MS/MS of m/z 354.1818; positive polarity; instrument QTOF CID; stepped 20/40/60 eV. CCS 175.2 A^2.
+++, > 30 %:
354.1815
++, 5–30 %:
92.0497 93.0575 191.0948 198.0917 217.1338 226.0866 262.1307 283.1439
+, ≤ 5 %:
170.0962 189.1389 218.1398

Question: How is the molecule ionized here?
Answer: [M+H]+
Question: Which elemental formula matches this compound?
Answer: C20H23N3O3
Question: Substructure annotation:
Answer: amide, lactam, benzene ring, pyridine
Question: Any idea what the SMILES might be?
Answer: CC1C(=O)NCCCN1C(=O)Cc1cccc(OCc2cccnc2)c1
